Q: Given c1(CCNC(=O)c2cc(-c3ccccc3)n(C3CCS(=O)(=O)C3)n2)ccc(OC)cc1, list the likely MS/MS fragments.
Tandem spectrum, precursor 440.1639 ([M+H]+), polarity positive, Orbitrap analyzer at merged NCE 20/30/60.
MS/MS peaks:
+++ [> 30 %]: 135.0800
++ [5–30 %]: 79.0540, 105.0697, 171.0553, 189.0658, 307.0747, 440.1633
+ [≤ 5 %]: 103.0540
